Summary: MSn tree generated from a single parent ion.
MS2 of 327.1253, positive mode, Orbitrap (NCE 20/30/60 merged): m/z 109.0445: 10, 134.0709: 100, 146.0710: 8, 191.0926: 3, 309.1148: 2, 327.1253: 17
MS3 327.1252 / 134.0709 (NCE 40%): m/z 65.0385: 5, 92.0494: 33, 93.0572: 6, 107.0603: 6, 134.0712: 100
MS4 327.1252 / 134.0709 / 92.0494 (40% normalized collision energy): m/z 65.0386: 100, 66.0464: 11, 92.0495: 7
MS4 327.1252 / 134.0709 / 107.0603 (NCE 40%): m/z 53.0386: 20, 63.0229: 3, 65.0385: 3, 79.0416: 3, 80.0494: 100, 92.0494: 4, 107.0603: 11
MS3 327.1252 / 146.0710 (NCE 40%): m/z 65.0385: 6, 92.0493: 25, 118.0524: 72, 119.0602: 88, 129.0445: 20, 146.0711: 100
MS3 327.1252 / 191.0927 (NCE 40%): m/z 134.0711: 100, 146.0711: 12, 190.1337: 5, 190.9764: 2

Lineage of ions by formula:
C17H16FN4O2+, minus C10H8FNO2 gives C7H8N3+, minus CH2N2 gives C6H6N+
C17H16FN4O2+, minus C10H8FNO2 gives C7H8N3+, minus CHN gives C6H7N2+
C17H16FN4O2+, minus C9H8FNO2 gives C8H8N3+
C17H16FN4O2+, minus C8H5FO gives C9H11N4O+
adduct: [M+H]+
formula: C17H15FN4O2
smiles: O=C(Cc1ccccc1F)NCC(=O)Nc1nc2ccccc2[nH]1
name: N-{[(1H-1,3-BENZODIAZOL-2-YL)CARBAMOYL]METHYL}-2-(2-FLUOROPHENYL)ACETAMIDE
